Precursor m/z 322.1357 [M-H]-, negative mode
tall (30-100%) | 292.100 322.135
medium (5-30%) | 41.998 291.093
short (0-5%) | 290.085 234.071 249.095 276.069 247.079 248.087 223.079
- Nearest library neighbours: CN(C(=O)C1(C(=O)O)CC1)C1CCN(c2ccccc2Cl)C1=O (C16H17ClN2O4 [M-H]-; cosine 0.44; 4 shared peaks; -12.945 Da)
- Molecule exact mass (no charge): 323.1434
- Candidate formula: C19H18FN3O
- What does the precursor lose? CH5N (methylamine) to 291.093
- Characteristic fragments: 41.998 = cyanate
- Functional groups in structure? lactam; secondary amine; benzene ring; indole; aryl fluoride
- Name: Rucaparib
- Candidate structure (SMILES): CNCc1ccc(-c2[nH]c3cc(F)cc4c3c2CCNC4=O)cc1
- Instrument: Orbitrap ID-X, MSn scans merged into one pseudo-MS2
- Collision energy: stepped or merged NCE 20/40/45/60
